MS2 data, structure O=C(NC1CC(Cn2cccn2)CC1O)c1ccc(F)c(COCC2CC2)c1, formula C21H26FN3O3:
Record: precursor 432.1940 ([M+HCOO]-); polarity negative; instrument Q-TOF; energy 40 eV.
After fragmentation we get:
<moz>222.0931 317.1431 386.1886</moz>
<ab>296 397 1000</ab>
<ann>"C12H13FNO2-" "" "C21H25FN3O3-"</ann>
CCS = 287.1
